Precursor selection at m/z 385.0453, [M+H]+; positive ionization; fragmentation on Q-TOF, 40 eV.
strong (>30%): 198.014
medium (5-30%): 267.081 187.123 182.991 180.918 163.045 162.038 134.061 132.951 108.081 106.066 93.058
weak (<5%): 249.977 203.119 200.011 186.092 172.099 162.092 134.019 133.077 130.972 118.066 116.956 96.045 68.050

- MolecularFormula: C16H17ClN2O3S2
- Give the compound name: 1-[(3-chlorothiophen-2-yl)sulfonyl]-N-methyl-N-phenylpyrrolidine-3-carboxamide
- Deduced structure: c1(S(=O)(=O)N2CCC(C(=O)N(C)c3ccccc3)C2)sccc1Cl
